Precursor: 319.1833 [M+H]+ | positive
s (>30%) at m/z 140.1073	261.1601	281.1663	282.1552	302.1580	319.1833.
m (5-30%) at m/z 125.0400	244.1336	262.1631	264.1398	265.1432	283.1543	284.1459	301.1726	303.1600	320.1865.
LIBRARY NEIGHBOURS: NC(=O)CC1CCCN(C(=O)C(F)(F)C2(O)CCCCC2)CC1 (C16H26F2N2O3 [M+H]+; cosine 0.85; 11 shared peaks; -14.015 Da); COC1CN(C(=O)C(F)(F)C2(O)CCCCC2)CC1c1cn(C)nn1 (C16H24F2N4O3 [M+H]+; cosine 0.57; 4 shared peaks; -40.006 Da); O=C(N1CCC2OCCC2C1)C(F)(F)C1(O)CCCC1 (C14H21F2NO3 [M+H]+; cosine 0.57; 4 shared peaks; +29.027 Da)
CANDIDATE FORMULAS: C8H24F2N8OS (-0.5 ppm), C15H24F2N2O3 (+1.6 ppm), C18H23FN2O2 (+5.2 ppm), C15H27ClF4 (+7.2 ppm); 27 CHNOPSFCl formulas within 10 ppm
FORMULA: C15H24F2N2O3
PRECURSOR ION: C15H25F2N2O3+
SMILES: C1CCC(O)(C(F)(F)C(=O)N2CCCC(CC(N)=O)CC2)C1
INSTRUMENT: Bruker timsTOF Pro 2
COLLISION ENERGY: 20 eV
CCS: 167.2
